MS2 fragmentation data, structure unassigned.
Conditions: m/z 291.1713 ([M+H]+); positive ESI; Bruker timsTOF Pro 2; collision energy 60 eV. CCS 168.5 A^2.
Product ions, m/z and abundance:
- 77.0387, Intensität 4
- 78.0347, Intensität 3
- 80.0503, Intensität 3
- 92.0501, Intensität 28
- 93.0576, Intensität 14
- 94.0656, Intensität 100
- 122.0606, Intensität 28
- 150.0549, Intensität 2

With [M+H]+ as the ion type, we get M = 291.1713 - 1.0073 = 290.1640.
16 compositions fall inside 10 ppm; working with C16H22N2O3 (+3.4 ppm; RDBE 7).
Identify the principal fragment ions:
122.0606 C7H8NO+, loss of C9H15NO2
94.0656 C6H8N+, loss of C10H15NO3
93.0576 C6H7N+, loss of C10H16NO3
92.0501 C6H6N+, loss of C10H17NO3
78.0347 C5H4N+, loss of C11H19NO3
77.0387 C6H5+, loss of C10H18N2O3
Compound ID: 4-methyl-1-(2-{7-oxa-2-azaspiro[4.5]decan-2-yl}-2-oxoethyl)-1,2-dihydropyridin-2-one; molecular formula C16H22N2O3; SMILES Cc1ccn(CC(=O)N2CCC3(CCCOC3)C2)c(=O)c1
Stereo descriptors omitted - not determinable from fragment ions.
